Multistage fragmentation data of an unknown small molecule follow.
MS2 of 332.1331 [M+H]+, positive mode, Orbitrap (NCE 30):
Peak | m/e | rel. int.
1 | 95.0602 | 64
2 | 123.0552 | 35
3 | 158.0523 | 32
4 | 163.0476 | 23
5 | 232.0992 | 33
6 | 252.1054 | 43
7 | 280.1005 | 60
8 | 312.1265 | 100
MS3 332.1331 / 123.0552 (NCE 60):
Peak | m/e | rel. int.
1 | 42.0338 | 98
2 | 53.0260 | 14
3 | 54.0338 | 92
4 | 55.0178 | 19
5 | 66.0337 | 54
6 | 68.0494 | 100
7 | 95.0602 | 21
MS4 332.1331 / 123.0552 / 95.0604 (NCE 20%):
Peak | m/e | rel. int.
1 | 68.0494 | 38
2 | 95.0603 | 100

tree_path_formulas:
C13H17F3N5O2+, minus C7H10F3N3O gives C6H7N2O+, minus CO gives C5H7N2+
Q: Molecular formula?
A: C13H16F3N5O2
Q: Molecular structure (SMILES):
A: COC(C(=O)NCc1cc(C(F)(F)F)nn1C)c1cnn(C)c1
